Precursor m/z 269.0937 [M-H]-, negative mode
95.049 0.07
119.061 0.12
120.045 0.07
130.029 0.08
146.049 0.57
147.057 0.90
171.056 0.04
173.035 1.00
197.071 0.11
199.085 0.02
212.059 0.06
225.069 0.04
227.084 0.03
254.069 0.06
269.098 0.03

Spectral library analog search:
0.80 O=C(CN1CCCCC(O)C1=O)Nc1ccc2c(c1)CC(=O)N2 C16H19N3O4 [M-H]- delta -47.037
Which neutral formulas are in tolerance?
C8H14N8OS (-0.6 ppm), C15H14N2O3 (+2.0 ppm), C10H23ClN2S2 (+6.9 ppm); 28 CHNOPSFCl formulas within 10 ppm
Top-ranked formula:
C15H14N2O3
Equivalents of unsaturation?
10
2D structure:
Cc1cc(C(=O)Nc2ccc3c(c2)CC(=O)N3)c(C)o1
MS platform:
Bruker timsTOF Pro 2
CE:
40 eV
CCS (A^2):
168.8
